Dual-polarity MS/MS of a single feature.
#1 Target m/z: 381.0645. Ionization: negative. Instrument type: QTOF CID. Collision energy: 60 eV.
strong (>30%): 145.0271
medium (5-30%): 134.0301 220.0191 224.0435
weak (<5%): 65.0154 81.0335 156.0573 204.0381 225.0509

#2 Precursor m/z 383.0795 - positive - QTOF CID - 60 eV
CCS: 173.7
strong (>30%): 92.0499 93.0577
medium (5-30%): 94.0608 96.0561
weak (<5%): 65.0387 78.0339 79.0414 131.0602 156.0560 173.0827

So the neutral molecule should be 382.0718 from 381.0645 as [M-H]-, 382.0722 from 383.0795 as [M+H]+.
Molecular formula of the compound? C16H13F3N4O2S
Exercise: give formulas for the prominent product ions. from the [M+H]+ precursor, 96.0561 C4H6N3+, 92.0499 C6H6N+
Structural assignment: O=S(=O)(Nc1ccn(Cc2ccccn2)n1)c1ccccc1C(F)(F)F
Title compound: N-{1-[(pyridin-2-yl)methyl]-1H-pyrazol-3-yl}-2-(trifluoromethyl)benzene-1-sulfonamide
